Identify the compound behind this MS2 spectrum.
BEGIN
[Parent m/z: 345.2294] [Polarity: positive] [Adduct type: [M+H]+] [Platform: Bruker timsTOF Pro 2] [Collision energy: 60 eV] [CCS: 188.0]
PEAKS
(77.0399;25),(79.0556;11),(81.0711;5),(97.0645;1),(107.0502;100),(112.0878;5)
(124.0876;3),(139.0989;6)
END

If [M+H]+ is correct, the neutral compound is 345.2294 - 1.0073 = 344.2221 Da.
Formula: C19H28N4O2, +2.6 ppm, RDBE 8 (one of 22 candidates at 10 ppm).
Diagnostic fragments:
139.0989 C6H11N4+, loss of C13H18O2
124.0876 C6H10N3+, loss of C13H19NO2
112.0878 C5H10N3+, loss of C14H19NO2
107.0502 C7H7O+, loss of C12H22N4O
81.0711 C6H9+, loss of C13H20N4O2
79.0556 C6H7+, loss of C13H22N4O2
77.0399 C6H5+, loss of C13H24N4O2; phenyl
Possible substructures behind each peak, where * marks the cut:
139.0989 *N(*)Cc1n[nH]c(C(C)C)n1
124.0876 *Cc1n[nH]c(C(C)C)n1
112.0878 *c1n[nH]c(C(C)C)n1
107.0502 *Cc1cccc(O)c1
Hence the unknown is CC(C)c1nc(CN(Cc2cccc(O)c2)C2CCC(O)CC2)n[nH]1, corresponding to C19H28N4O2.
